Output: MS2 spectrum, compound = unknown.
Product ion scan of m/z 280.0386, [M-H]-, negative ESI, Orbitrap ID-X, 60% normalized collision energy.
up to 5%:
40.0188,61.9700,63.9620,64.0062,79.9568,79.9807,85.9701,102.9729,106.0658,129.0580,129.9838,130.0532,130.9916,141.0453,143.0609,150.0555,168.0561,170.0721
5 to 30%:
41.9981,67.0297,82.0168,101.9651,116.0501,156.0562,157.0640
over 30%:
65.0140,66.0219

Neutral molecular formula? C11H11N3O4S
Compound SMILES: CN(c1ccccc1C(=O)O)S(=O)(=O)c1cn[nH]c1
